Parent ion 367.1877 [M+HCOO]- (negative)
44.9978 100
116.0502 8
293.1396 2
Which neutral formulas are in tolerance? C17H26N2O4 (+0.7 ppm), C15H28F2N2OS (+1.4 ppm), C14H27FN2O5 (-2.8 ppm); 13 CHNOPSFCl formulas within 5 ppm
Suggest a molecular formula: C17H26N2O4
What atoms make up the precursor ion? C18H27N2O6-
Which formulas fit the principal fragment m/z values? 116.0502 C8H6N-
Known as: 1-[(2-HYDROXY-3-METHOXYPROPYL)(2-HYDROXYETHYL)AMINO]-3-(1H-INDOL-1-YL)PROPAN-2-OL
Structure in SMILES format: C(CO)N(CC(O)COC)CC(O)Cn1ccc2ccccc21
Instrument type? Orbitrap ID-X
Which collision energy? NCE 60%
